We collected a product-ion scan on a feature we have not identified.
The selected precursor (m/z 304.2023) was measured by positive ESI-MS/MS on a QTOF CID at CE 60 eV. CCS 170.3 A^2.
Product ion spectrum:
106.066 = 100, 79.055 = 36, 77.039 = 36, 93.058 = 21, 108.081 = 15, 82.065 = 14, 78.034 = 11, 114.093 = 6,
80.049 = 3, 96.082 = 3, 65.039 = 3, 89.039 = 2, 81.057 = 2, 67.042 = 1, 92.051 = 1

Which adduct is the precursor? [M+H]+
Identify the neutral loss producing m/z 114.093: C11H14N2O
State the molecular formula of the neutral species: C17H25N3O2
Sum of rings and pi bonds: 7
Please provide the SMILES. Cc1ncccc1CN1CCC(C(O)C(=O)NC2CC2)CC1
Common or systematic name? N-cyclopropyl-2-hydroxy-2-{1-[(2-methylpyridin-3-yl)methyl]piperidin-4-yl}acetamide
